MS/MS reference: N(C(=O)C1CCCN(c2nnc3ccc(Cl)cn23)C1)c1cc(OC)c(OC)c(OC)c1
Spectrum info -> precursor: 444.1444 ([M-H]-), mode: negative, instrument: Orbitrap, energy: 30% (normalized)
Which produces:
Product m/z | intensity | annotation
167.0586 | 0.54 | 
182.0823 | 0.18 | C9H12NO3-
197.0832 | 0.35 | C11H9N4-
249.1003 | 0.29 | 
264.1240 | 1.00 | C14H18NO4-
